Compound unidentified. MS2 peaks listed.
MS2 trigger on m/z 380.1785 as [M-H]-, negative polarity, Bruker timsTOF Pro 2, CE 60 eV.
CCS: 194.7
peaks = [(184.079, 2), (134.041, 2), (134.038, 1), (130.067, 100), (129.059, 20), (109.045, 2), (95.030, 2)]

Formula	C22H24FN3O2
Name	N-({4-[(4-fluorophenyl)methyl]morpholin-2-yl}methyl)-6-methyl-1H-indole-2-carboxamide
Smiles	Cc1ccc2cc(C(=O)NCC3CN(Cc4ccc(F)cc4)CCO3)[nH]c2c1
